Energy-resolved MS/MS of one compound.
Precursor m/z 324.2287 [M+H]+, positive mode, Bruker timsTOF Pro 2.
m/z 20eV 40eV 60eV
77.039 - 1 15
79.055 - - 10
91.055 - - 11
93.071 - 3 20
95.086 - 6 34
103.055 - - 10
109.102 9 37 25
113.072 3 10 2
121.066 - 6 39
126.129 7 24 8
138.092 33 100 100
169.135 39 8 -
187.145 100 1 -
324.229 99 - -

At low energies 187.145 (C9H19N2O2+) dominates the spectrum; 138.092 (C8H12NO+) does so at high energies.
Identify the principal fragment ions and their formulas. 187.145 C9H19N2O2+; 169.135 C9H17N2O+; 138.092 C8H12NO+; 126.129 C8H16N+; 121.066 C8H9O+; 109.102 C8H13+; 103.055 C8H7+; 95.086 C7H11+
What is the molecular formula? C17H29N3O3
Canonical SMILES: CC1(C)CC(NC(=O)NC23CCCCC2NC(=O)C3)C(C)(C)O1
